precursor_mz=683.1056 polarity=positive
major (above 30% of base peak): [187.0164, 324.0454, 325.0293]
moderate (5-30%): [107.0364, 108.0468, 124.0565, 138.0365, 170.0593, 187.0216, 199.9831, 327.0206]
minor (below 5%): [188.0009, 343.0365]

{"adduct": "[2M+H]+", "formula": "C13H12FN3O5S", "smiles": "Cn1cc(S(=O)(=O)Nc2ccc(C(=O)O)c(F)c2)cc1C(N)=O", "instrument": "Bruker timsTOF Pro 2", "collision_energy": "60 eV", "ccs": "227.4"}
